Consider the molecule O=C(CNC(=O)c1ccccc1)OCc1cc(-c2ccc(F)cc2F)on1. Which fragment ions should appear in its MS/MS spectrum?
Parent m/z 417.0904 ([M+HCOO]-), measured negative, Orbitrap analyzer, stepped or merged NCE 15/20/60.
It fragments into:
weak: [65.9979 132.0447 180.0257]
medium: [116.0498 371.0839]
strong: [44.9976 160.0395]
